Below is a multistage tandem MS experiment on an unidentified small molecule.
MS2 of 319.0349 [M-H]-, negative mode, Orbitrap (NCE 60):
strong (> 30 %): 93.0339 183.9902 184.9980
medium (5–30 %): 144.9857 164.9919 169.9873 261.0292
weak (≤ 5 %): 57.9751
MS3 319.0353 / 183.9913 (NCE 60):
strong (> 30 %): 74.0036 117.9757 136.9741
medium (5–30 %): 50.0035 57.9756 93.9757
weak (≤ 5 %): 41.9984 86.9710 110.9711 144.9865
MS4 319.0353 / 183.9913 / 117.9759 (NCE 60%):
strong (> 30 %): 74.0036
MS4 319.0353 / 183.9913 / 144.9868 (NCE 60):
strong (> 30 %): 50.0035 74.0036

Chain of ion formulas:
C15H9F2N2O2S-, minus C8H7O2 gives C7H2F2N2S-, minus F2H gives C7HN2S-
Empirical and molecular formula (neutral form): C15H10F2N2O2S
Write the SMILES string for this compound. O=C(COc1ccccc1)Nc1nc2c(F)cc(F)cc2s1
